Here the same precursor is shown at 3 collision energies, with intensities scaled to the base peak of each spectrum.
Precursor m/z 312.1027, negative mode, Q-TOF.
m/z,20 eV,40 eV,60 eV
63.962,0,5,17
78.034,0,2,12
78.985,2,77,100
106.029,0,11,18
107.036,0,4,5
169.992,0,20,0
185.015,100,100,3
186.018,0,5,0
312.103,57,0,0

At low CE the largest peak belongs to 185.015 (C7H7NO3S-); by high CE, 78.985 (CH3O2S-) is largest.
adduct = [M-H]-
formula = C13H19N3O4S
smiles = CS(=O)(=O)Nc1ccc(OCCNC(=O)N2CCC2)cc1
name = N-[2-(4-methanesulfonamidophenoxy)ethyl]azetidine-1-carboxamide
